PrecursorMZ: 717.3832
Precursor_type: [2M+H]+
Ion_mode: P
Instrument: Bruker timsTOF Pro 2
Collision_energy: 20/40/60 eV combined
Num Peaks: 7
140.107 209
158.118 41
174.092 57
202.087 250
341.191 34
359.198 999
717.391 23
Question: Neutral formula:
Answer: C20H26N2O4
Question: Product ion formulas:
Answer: 359.198 C20H27N2O4+; 202.087 C12H12NO2+; 140.107 C8H14NO+
Question: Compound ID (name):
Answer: 3-(1-{2-[4-(2-oxopyrrolidin-1-yl)phenyl]acetyl}piperidin-3-yl)propanoic acid
Question: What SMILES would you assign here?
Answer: O=C(O)CCC1CCCN(C(=O)Cc2ccc(N3CCCC3=O)cc2)C1
